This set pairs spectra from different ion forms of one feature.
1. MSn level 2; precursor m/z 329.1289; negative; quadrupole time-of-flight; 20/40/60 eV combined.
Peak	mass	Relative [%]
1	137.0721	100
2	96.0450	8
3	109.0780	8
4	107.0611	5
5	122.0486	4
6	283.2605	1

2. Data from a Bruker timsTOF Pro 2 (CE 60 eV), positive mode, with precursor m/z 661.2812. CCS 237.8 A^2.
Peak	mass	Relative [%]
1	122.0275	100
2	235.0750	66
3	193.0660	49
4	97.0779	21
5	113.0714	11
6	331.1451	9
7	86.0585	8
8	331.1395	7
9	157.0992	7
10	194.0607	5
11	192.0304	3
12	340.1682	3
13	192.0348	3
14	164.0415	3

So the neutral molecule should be 330.1362 from 329.1289 as [M-H]-, 330.1370 from 661.2812 as [2M+H]+.
FORMULA: C13H22N4O4S
FRAGMENTS: from the [2M+H]+ precursor, 122.0275 C3H8NO2S+, 113.0714 C5H9N2O+, 97.0779 C5H9N2+, 86.0585 C4H8NO+
SMILES: C1OCCN(C(=O)CN(C)S(C)(=O)=O)C1c1c(C)n[nH]c1C
